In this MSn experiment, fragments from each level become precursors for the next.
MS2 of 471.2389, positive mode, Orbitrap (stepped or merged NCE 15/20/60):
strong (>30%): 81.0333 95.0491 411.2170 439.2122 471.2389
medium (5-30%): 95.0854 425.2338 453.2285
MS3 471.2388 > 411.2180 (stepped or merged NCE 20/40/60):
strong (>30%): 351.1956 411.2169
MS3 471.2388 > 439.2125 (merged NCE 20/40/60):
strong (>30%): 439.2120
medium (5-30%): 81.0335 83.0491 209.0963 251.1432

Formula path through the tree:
C27H35O7+ -(C2H4O2)-> C25H31O5+
C27H35O7+ -(CH4O)-> C26H31O6+
Question: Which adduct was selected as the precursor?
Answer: [M+H]+
Question: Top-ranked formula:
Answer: C27H34O7
Question: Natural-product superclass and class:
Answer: Terpenoids / Triterpenoids
Question: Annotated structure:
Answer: C=C1C2CCC3(C)C(c4ccoc4)OC(=O)CC13OC1CC(=O)C(C)(C)C(CC(=O)OC)C12C
Question: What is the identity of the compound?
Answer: Methyl angolensate
Question: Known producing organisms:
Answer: Swietenia mahagoni, Khaya senegalensis, Entandrophragma angolense, Xylocarpus granatum and others
